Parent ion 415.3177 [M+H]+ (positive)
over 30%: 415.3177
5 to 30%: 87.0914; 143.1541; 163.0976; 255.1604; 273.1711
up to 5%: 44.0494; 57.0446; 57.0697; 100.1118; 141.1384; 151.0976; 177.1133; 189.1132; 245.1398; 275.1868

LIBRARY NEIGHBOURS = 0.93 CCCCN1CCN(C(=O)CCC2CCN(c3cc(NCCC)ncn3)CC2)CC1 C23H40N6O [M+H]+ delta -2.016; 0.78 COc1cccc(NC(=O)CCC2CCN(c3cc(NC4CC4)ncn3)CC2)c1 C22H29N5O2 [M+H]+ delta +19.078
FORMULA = C23H38N6O
FRAGMENTS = 273.1711 C15H21N4O+; 255.1604 C15H19N4+; 163.0976 C8H11N4+; 143.1541 C8H19N2+; 87.0914 C4H11N2+
GROUPS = amide, tertiary amine, piperidine, piperazine, pyrimidine
SMILES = CC(C)CN1CCN(C(=O)CCC2CCN(c3cc(NC4CC4)ncn3)CC2)CC1
INSTRUMENT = Orbitrap ID-X
COLLISION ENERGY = stepped or merged NCE 20/60
